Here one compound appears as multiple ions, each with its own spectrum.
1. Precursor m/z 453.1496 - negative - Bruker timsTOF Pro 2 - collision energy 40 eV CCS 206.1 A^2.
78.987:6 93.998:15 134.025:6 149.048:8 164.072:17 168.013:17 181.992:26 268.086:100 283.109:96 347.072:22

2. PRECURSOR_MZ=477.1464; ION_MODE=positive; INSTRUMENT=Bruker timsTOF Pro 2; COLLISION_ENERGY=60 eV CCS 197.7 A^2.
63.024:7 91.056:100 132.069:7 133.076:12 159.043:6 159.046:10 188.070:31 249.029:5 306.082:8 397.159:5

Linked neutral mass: 454.1569 from 453.1496 as [M-H]-, 454.1572 from 477.1464 as [M+Na]+
Question: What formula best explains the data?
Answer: C24H26N2O5S
Question: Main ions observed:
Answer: from the [M+Na]+ precursor, 397.159 C22H25N2O3S+; 188.070 C11H10NO2+; 133.076 C8H9N2+; 132.069 C8H8N2+; 91.056 C7H7+
Question: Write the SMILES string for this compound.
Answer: COc1cc(CN(C)C(=O)c2ccccc2NS(C)(=O)=O)ccc1OCc1ccccc1
